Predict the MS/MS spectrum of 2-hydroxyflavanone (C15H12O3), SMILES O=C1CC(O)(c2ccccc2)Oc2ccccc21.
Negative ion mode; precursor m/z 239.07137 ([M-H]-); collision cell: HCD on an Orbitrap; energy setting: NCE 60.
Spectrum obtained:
high [> 30 %] | 119.04944 [C8H7O-]
mid [5–30 %] | 93.03384 [C6H5O-]
low [≤ 5 %] | 117.03387 [C8H5O-], 133.02869 [C8H5O2-]
